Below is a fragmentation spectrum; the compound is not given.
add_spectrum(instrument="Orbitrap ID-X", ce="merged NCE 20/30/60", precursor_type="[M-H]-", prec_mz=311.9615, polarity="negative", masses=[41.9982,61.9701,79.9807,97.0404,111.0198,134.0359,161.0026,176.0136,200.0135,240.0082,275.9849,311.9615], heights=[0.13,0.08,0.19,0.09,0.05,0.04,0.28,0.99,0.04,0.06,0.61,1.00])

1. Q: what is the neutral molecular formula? C8H9Cl2N3O4S
2. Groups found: amide, aniline nitrogen, sulfonamide
3. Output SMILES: Cc1onc(N)c1S(=O)(=O)NC(=O)C1CC1(Cl)Cl
